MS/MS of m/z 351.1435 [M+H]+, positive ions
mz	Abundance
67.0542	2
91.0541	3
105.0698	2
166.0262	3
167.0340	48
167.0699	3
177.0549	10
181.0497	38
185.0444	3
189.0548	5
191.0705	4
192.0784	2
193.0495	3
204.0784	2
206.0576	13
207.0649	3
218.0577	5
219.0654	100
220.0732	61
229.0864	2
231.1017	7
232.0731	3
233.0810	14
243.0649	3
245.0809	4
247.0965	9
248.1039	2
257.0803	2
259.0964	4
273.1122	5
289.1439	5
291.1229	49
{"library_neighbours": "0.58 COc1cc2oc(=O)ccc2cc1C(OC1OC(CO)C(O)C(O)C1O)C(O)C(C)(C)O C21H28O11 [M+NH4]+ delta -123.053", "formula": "C18H22O7", "fragments": "291.1229 C16H19O5+, 233.0810 C13H13O4+, 220.0732 C12H12O4+, 219.0654 C12H11O4+, 206.0576 C11H10O4+", "class": "Organoheterocyclic compounds > Benzopyrans > 1-benzopyrans", "smiles": "COc1cc(OC)c2c(=O)cc(CC(O)CCCCC(=O)O)oc2c1", "instrument": "Orbitrap ID-X", "collision_energy": "NCE 60"}
